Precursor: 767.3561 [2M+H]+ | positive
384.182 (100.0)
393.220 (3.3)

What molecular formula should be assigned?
C23H21N5O
Write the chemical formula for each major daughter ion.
384.182 C23H22N5O+
MS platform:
Bruker timsTOF Pro 2
CE:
20 eV
Collision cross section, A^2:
282.1
